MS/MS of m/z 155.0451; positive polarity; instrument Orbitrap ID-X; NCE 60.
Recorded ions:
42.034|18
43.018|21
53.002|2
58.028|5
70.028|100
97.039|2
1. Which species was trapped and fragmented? [M+H]+
2. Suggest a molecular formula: C6H6N2O3
3. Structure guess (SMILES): O=C(O)Cn1cnccc1=O
